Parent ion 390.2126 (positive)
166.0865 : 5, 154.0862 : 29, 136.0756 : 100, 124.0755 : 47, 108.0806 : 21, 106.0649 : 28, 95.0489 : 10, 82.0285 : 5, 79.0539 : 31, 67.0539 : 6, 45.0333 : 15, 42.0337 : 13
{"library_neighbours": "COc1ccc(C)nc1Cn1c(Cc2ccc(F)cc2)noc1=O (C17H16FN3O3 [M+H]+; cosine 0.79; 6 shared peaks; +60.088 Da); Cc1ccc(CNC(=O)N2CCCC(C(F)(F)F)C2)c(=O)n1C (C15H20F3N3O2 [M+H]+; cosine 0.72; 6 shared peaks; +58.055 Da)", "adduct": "[M+H]+", "formula": "C19H27N5O4", "fragments": "154.0862 C8H12NO2+, 136.0756 C8H10NO+, 124.0755 C7H10NO+, 108.0806 C7H10N+, 106.0649 C7H8N+", "smiles": "COCc1cnc(OC)c(CNC2CCN(c3cc(=O)n(C)c(=O)n3C)C2)c1", "instrument": "Orbitrap ID-X", "collision_energy": "NCE 60%"}
